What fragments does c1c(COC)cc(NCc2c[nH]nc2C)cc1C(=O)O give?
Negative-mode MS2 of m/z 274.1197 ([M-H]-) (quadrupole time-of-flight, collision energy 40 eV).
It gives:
103.0429 183
104.0508 44
105.0584 182
106.0663 760
120.0454 66
136.0767 999
180.0676 126
